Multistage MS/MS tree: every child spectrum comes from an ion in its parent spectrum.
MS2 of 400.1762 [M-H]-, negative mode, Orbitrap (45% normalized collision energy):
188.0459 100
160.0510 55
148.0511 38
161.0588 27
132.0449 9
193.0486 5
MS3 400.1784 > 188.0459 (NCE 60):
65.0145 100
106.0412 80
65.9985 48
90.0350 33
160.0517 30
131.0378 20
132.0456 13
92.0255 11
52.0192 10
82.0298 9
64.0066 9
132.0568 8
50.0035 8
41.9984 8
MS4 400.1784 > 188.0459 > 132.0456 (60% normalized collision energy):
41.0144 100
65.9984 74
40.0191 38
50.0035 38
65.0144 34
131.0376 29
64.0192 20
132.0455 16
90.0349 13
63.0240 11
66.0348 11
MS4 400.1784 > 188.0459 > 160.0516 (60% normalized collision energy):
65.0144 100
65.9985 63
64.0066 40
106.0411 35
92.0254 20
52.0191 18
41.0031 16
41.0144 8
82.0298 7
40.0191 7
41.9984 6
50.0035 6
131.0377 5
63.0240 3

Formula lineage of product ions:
C23H22N5O2- -(C14H16N2)-> C9H6N3O2- -(CN2O)-> C8H6NO-
C23H22N5O2- -(C14H16N2)-> C9H6N3O2- -(CO)-> C8H6N3O-
Anyone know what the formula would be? C23H23N5O2
Candidate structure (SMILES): Cc1nc2cc[nH]n2c(=O)c1CC(=O)N(Cc1ccccc1)C(C)c1ccccn1
